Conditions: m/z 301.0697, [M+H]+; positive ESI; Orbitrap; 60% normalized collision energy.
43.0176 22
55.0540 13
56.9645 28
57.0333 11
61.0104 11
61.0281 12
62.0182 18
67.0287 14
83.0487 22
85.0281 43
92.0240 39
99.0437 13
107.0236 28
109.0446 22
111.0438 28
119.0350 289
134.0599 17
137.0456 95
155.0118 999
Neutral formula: C11H13ClN4O4
Functional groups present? alcohol, imidazole, pyrimidine, aryl chloride
Translate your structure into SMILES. CC1(O)C(O)C(CO)OC1n1cnc2c(Cl)ncnc21
